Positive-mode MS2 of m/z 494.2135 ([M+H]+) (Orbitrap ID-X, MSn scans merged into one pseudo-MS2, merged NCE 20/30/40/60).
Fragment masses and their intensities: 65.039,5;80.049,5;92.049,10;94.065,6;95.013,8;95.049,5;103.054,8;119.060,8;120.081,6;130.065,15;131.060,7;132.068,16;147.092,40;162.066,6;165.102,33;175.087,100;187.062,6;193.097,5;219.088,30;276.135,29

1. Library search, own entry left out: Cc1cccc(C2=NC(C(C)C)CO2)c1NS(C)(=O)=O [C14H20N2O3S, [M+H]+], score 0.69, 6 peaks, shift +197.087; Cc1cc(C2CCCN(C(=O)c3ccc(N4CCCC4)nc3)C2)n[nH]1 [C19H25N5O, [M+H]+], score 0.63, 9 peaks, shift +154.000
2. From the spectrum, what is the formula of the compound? C24H27N7O5
3. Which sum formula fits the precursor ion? C24H28N7O5+
4. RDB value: 15
5. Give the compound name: FGFR4-IN-1
6. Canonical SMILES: C1Cc2cc(CN3CCOCC3=O)c(C=O)nc2N(C(=O)Nc2cc(NCCOC)c(C#N)cn2)C1
